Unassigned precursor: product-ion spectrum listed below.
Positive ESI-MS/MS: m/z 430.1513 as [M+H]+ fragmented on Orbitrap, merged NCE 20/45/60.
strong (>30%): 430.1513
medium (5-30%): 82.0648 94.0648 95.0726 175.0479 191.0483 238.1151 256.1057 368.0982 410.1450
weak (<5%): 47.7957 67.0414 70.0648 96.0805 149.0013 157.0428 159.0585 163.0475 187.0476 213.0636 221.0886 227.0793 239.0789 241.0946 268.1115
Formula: C18H22F3N5O2S
Smiles: n1cn(C(C)C)cc1S(=O)(=O)N1CCC2CN(c3ccc(C(F)(F)F)cn3)CC21
